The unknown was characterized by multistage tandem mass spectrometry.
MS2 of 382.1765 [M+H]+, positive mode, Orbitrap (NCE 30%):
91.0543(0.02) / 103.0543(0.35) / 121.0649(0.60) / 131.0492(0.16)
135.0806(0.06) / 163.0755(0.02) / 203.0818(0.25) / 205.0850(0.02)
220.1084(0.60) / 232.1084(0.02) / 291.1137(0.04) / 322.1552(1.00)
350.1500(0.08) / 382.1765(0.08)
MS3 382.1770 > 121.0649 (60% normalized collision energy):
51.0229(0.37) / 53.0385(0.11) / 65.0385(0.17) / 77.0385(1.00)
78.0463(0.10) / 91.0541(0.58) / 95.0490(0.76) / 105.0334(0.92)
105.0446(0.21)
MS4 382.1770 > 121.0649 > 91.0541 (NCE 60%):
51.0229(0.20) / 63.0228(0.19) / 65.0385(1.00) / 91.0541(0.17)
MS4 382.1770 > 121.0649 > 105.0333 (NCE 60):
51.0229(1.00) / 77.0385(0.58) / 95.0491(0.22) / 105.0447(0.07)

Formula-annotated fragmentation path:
C21H24N3O4+ -(C13H15N3O3)-> C8H9O+ -(CH2O)-> C7H7+
C21H24N3O4+ -(C13H15N3O3)-> C8H9O+ -(CH4)-> C7H5O+
formula: C21H23N3O4
name: EiM08-20111
smiles: COC(=O)C(Cc1ccccc1)NC(=O)c1cc(C(C)C)nc2onc(C)c12
